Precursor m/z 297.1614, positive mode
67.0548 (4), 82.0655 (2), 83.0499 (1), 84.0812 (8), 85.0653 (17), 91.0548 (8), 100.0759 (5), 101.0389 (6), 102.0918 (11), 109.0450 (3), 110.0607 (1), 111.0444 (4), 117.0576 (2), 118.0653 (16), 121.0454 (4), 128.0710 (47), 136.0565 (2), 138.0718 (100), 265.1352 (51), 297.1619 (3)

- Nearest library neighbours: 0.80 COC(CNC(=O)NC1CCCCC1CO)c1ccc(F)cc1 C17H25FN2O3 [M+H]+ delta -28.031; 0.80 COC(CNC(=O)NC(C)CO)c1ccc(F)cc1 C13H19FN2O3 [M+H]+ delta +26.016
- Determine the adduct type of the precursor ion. [M+H]+
- Mass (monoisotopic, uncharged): 296.1536
- Molecular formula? C15H21FN2O3
- Key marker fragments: 91.0548 = benzyl/tropylium
- Tentative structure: COC(CNC(=O)N1CCCC1CO)c1ccc(F)cc1
- Instrument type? Bruker timsTOF Pro 2
- Which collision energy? 20/40/60 eV combined
- CCS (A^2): 168.4
